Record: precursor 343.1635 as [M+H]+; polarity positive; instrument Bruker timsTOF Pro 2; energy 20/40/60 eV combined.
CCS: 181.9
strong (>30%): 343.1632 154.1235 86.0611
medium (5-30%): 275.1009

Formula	C17H21F3N2O2
Rdbe	7
Groups	amide; tertiary amine; benzene ring; morpholine; trifluoromethyl
Smiles	O=C(Nc1cccc(C(F)(F)F)c1)C1COCCN1C1CCCC1
